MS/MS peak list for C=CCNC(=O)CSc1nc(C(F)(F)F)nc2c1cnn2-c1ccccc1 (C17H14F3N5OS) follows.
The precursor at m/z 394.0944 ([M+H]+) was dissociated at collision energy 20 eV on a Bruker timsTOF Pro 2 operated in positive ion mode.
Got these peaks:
tall, over 30% | 337.037; 394.095
medium, 5 to 30% | 309.042; 339.034
short, up to 5% | 311.049
Collision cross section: 188.5
